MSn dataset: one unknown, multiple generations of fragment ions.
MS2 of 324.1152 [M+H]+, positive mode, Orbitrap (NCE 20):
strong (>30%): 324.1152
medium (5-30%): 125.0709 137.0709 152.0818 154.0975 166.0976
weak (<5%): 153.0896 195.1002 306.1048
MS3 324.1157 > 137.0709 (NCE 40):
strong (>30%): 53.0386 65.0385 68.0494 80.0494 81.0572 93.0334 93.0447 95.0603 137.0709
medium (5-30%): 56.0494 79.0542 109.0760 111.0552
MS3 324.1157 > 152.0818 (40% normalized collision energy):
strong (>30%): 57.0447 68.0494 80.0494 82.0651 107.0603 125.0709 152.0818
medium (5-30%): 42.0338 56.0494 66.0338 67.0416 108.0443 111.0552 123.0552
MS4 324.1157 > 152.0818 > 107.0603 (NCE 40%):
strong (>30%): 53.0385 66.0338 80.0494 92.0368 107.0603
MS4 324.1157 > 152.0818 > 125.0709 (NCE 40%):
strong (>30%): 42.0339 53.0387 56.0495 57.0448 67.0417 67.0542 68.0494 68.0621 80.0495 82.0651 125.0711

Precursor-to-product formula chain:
C15H16F2N3O3+ -(C8H7F2NO2)-> C7H9N2O+
C15H16F2N3O3+ -(C8H6F2O2)-> C7H10N3O+ -(CH3NO)-> C6H7N2+
C15H16F2N3O3+ -(C8H6F2O2)-> C7H10N3O+ -(CHN)-> C6H9N2O+
Formula	C15H15F2N3O3
Smiles	Cn1[nH]c(=O)c2c1CN(C(=O)COc1cc(F)cc(F)c1)CC2
